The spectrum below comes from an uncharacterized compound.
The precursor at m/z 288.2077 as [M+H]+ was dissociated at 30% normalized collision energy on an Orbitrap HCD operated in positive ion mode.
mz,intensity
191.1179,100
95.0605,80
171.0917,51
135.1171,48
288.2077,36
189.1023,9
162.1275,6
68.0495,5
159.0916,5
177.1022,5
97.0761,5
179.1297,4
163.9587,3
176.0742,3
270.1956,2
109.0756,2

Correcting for [M+H]+, the parent compound comes out at 288.2077 - 1.0073 = 287.2004 Da.
The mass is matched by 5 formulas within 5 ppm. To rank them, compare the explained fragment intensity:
C17H25N3O +2.3 ppm, 98%
C14H26FN3O2 -1.7 ppm, 44%
C7H23F2N9O +3.7 ppm, 38%
With C17H25N3O, the peak at m/z 270.1956 becomes C17H24N3+; with C14H26FN3O2 it stays unassigned.
The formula C17H25N3O best accounts for the observed fragments, at +2.3 ppm and RDBE 7.
Working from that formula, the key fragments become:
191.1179 C11H15N2O+, loss of C6H11N
189.1023 C11H13N2O+, loss of C6H13N
177.1022 C10H13N2O+, loss of C7H13N
171.0917 C11H11N2+, loss of C6H15NO
162.1275 C11H16N+, loss of C6H10N2O
159.0916 C10H11N2+, loss of C7H15NO
135.1171 C10H15+, loss of C7H11N3O
95.0605 C5H7N2+, loss of C12H19NO
68.0495 C4H6N+, loss of C13H20N2O
For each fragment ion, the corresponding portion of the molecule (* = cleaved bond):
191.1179 *Cc1cccnc1N1CC(O)CC1C*
189.1023 *Cc1cccnc1N1CC(O)CC1C*
Result: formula C17H25N3O, SMILES OC1CC2CN(CC3CCCC3)Cc3cccnc3N2C1
